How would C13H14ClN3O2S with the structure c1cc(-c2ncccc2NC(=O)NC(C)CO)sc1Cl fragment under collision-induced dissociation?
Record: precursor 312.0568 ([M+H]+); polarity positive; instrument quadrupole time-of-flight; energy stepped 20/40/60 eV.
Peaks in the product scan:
93.045(7%), 131.061(13%), 132.068(12%), 143.061(12%), 158.048(7%), 159.014(7%), 174.025(11%), 175.033(20%), 176.040(11%), 202.020(28%), 211.010(34%), 218.978(14%), 236.989(100%), 312.057(23%)
Collision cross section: 169.2
